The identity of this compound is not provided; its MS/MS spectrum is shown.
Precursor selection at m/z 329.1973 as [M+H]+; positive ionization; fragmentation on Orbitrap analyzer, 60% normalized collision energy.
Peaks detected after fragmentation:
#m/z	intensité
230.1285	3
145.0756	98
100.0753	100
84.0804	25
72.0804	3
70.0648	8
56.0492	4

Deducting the [M+H]+ adduct from the precursor gives 329.1973 - 1.0073 = 328.1900 Da.
Against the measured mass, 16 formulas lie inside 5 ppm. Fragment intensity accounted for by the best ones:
C18H24N4O2 +0.3 ppm, 100%
C10H28N6O4S +2.3 ppm, 59%
C11H21FN10O +5.0 ppm, 100%
Fragment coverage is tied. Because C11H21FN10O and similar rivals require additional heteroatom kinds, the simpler C18H24N4O2 is chosen (+0.3 ppm; RDBE 9).
Given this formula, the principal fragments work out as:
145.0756 C9H9N2+, loss of C9H16N2O2
100.0753 C5H10NO+, loss of C13H15N3O; methylene-morpholinium
84.0804 C5H10N+, loss of C13H15N3O2
70.0648 C4H8N+, loss of C14H17N3O2; pyrrolinium (proline/pyrrolidine immonium)
56.0492 C3H6N+, loss of C15H19N3O2
Proposed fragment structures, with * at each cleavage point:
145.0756 *Cc1nc2ccccc2n1C*
100.0753 *CN1CCOCC1
70.0648 *N1CCCC1
ID: O=C(Cn1c(CN2CCOCC2)nc2ccccc21)N1CCCC1  FORMULA: C18H24N4O2
